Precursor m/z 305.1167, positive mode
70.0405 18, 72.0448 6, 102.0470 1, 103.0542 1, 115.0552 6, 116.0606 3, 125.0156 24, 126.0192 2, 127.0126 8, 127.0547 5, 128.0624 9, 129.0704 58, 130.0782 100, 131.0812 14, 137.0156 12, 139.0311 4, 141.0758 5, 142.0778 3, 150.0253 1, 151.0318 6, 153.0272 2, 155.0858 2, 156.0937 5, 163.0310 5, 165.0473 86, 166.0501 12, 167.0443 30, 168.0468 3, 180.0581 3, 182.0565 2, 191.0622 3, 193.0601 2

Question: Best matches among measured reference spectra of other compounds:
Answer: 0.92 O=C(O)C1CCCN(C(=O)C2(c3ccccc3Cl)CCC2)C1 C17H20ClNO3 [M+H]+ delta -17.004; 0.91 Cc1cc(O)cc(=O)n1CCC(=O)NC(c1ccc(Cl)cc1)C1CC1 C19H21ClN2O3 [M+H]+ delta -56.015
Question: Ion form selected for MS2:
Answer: [M+H]+
Question: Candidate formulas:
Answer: C15H17ClN4O (+1.1 ppm), C7H15F3N6O4 (-4.2 ppm), C11H23F2O3PS (+6.8 ppm), C11H23Cl2FN2O2 (-8.7 ppm); 54 CHNOPSFCl formulas within 10 ppm
Question: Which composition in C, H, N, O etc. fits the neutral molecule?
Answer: C15H17ClN4O
Question: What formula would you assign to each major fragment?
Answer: 165.0473 C10H10Cl+, 130.0782 C10H10+, 129.0704 C10H9+, 125.0156 C7H6Cl+, 70.0405 C2H4N3+
Question: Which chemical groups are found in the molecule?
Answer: amide; benzene ring; aryl chloride
Question: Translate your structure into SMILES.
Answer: CC(C(=O)NC1(c2ccccc2Cl)CCC1)n1cncn1
Question: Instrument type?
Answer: Bruker timsTOF Pro 2
Question: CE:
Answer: 40 eV
Question: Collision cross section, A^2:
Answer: 171.7
